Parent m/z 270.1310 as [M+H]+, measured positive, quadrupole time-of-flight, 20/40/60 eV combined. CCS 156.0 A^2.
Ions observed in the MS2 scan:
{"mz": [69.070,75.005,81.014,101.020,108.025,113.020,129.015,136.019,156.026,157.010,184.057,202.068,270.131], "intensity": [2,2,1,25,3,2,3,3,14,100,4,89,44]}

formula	C14H17F2NO2
smiles	CCN(C(=O)c1c(O)cc(F)cc1F)C1CCCC1
